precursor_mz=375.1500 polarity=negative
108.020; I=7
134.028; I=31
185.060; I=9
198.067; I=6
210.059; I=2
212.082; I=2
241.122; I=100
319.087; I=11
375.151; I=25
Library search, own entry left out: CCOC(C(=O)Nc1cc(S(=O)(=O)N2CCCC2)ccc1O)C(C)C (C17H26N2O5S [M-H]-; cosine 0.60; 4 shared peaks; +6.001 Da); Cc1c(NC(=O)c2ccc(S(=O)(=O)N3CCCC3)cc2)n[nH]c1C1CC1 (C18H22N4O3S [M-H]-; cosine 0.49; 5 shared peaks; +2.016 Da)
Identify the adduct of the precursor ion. [M-H]-
Elemental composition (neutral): C18H24N4O3S
Which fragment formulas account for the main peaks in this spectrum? 319.087 C14H15N4O3S-; 134.028 C4H8NO2S-; 108.020 C4H2N3O-
Proposed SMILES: CCC(C)n1nccc1NC(=O)c1cccc(S(=O)(=O)N2CCCC2)c1
Which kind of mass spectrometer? Bruker timsTOF Pro 2
Which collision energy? 40 eV
CCS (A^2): 189.8
